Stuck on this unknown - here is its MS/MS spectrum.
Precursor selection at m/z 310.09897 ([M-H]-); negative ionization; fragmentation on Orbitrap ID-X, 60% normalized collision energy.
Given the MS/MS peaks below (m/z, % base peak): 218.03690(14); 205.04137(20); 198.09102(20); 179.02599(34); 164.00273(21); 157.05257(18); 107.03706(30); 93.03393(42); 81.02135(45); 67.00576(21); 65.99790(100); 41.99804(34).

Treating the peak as [M-H]- leaves a neutral of 310.09897 + 1.0073 = 311.1062 Da.
22 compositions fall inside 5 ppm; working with C19H18ClNO (-4.6 ppm; RDBE 11).
Explained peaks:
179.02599 C10H8ClO-, loss of C9H9N
164.00273 C9H5ClO-, loss of C10H12N
107.03706 C6H5NO-, loss of C13H12Cl
93.03393 C6H5O-, loss of C13H12ClN
81.02135 C4H3NO-, loss of C15H14Cl
67.00576 C3HNO-, loss of C16H16Cl
65.99790 C3NO-, loss of C16H17Cl
Final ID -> O=C1C=C(NCc2ccccc2)CC(c2ccc(Cl)cc2)C1 | C19H18ClNO
